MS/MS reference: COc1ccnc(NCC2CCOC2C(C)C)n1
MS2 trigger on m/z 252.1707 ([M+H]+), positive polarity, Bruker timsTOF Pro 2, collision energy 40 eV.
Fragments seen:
(67.0543,0.13) = C5H7+
(69.0448,0.09) = C3H5N2+
(70.0289,0.09)
(79.0545,0.05) = C6H7+
(81.0700,0.14) = C6H9+
(82.0284,0.08)
(83.0856,0.07) = C6H11+
(94.0404,0.03) = C4H4N3+
(109.0401,0.91) = C5H5N2O+
(109.1015,0.07) = C8H13+
(126.0667,0.35) = C5H8N3O+
(138.0667,1.00) = C6H8N3O+
Ion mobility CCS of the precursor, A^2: 159.2
